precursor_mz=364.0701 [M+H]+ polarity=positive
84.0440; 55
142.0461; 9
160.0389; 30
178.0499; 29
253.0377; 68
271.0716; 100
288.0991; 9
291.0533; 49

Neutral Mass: 363.0622
Formula: C16H14ClN3O5
Smiles: N1(C2CCC(=O)NC2=O)C(=O)c2cccc(CNC(=O)CCl)c2C1=O
Name: TNF-alpha-IN-1
Instrument: Orbitrap ID-X
Collision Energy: NCE 30
